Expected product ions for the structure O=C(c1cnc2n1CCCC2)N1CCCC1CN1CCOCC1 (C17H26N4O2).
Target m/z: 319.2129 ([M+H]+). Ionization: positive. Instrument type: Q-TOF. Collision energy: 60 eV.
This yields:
149.071 -- 100; 107.024 -- 17; 121.077 -- 8; 232.145 -- 6; 122.084 -- 4; 94.066 -- 3
